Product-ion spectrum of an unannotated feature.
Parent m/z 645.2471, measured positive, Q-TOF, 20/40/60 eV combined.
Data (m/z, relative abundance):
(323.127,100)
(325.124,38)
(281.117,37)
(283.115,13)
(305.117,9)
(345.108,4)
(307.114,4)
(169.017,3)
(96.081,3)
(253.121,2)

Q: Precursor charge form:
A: [2M+H]+
Q: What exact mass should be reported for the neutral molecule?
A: 322.1197
Q: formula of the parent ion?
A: C30H39Cl2N8O4+
Q: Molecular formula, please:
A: C15H19ClN4O2
Q: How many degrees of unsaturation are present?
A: 8
Q: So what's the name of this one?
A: (6R)-9-(4-chloro-3-cyclopropyl-1H-pyrazole-5-carbonyl)-3-methyl-3,9-diazabicyclo[4.2.1]nonan-4-one
Q: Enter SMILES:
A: CN1CC2CCC(CC1=O)N2C(=O)c1[nH]nc(C2CC2)c1Cl
